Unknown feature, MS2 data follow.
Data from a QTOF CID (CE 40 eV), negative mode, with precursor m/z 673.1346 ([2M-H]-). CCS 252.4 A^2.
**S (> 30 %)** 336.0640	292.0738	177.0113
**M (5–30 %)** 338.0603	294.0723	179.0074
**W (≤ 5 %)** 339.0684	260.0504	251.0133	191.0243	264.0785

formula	C16H16ClNO5
smiles	COCCN(CC(=O)O)C(=O)c1ccc(-c2ccccc2Cl)o1
name	2-{1-[5-(2-chlorophenyl)furan-2-yl]-N-(2-methoxyethyl)formamido}acetic acid
